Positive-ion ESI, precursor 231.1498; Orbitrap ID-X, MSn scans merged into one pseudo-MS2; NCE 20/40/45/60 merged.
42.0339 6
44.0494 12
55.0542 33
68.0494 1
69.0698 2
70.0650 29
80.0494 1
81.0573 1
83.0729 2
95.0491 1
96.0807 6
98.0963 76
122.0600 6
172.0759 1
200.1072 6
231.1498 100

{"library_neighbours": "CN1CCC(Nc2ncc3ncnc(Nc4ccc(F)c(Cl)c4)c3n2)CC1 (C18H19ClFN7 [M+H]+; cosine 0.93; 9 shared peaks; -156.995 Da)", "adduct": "[M+H]+", "neutral_mass": "230.1419", "formula": "C14H18N2O", "precursor_ion": "C14H19N2O+", "fragments": "200.1072 C13H14NO+, 98.0963 C6H12N+, 96.0807 C6H10N+, 70.0650 C4H8N+, 55.0542 C4H7+, 44.0494 C2H6N+, 42.0339 C2H4N+", "neutral_losses": "CH5N (methylamine) to 200.1072", "class": "Organoheterocyclic compounds > Indoles and derivatives > Hydroxyindoles", "smiles": "CN1CCC(c2c[nH]c3ccc(O)cc23)CC1"}
